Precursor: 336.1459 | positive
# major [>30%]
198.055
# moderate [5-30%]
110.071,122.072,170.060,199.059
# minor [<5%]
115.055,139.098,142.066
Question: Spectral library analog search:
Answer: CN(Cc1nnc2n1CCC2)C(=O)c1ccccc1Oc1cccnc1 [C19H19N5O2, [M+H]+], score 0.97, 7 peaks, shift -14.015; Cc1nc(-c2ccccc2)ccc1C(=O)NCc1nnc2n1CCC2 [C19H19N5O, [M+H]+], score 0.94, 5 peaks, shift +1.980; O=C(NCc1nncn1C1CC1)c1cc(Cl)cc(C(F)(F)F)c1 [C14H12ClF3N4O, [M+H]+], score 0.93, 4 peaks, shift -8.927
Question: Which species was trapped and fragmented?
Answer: [M+H]+
Question: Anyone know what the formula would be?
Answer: C18H17N5O2
Question: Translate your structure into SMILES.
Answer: n1cccc(C(=O)NCc2nnc3n2CCC3)c1Oc1ccccc1
Question: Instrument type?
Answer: Bruker timsTOF Pro 2
Question: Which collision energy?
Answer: 40 eV
Question: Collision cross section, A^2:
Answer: 185.0
